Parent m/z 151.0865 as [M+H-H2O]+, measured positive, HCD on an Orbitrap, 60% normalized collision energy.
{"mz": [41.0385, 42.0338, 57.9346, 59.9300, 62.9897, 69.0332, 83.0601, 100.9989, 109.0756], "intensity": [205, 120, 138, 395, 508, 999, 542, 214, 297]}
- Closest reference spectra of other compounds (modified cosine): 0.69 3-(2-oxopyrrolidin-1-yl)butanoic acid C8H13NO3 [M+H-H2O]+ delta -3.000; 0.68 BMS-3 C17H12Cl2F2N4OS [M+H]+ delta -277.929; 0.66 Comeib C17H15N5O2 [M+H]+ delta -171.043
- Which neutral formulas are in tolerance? C8H12N2O2 (-0.5 ppm)
- Formula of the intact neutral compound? C8H12N2O2
- Note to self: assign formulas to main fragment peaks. 109.0756 C6H9N2+, 83.0601 C4H7N2+, 69.0332 C4H5O+
- What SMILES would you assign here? Cc1ccn(CC(C)C(=O)O)n1
